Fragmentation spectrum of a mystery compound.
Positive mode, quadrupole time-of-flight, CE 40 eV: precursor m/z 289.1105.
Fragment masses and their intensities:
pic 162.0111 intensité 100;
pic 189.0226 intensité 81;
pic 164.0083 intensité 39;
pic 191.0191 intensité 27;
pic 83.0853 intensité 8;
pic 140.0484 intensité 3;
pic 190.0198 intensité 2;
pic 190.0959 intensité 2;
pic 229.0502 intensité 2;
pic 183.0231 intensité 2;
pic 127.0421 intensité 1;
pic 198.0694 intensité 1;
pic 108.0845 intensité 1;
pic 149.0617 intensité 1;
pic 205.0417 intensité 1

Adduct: [M+H-H2O]+
Neutral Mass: 306.1135
Precursor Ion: C16H18ClN2O+
Fragments: 189.0226 C10H6ClN2+; 162.0111 C9H5ClN+; 83.0853 C6H11+
Formula: C16H19ClN2O2
Rdbe: 8
Groups: amide; alcohol; benzene ring; pyridine; aryl chloride
Smiles: C(CO)(CC(C)C)NC(=O)c1cc(Cl)c2ccccc2n1
